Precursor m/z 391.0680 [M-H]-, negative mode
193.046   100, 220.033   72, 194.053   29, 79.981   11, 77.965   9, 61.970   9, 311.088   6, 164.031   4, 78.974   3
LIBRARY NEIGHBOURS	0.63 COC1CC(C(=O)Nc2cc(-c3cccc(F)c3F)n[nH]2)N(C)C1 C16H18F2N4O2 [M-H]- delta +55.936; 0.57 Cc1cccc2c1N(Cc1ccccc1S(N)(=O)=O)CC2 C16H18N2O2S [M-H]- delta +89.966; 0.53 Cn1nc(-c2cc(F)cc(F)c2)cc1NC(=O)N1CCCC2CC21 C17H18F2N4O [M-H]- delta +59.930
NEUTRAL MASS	392.0755
CANDIDATE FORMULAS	C17H14F2N4O3S (-0.5 ppm), C21H19Cl2FO2 (+1.7 ppm), C17H12ClF3N6 (-2.9 ppm), C21H22Cl2OS (-4.0 ppm); 99 CHNOPSFCl formulas within 5 ppm
FORMULA	C17H14F2N4O3S
SMILES	NS(=O)(=O)Cc1ccc(C(=O)Nc2cc(-c3cc(F)cc(F)c3)[nH]n2)cc1
INSTRUMENT	Orbitrap ID-X
COLLISION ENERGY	NCE 60
